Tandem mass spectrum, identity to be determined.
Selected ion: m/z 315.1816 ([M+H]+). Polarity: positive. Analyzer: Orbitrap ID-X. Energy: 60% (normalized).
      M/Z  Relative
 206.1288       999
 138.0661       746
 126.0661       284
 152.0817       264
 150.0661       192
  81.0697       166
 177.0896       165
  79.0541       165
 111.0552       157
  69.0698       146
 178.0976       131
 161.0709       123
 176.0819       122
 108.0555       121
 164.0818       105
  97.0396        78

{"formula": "C17H22N4O2", "smiles": "COc1nccnc1N1CCC(COc2ncccc2C)CC1"}
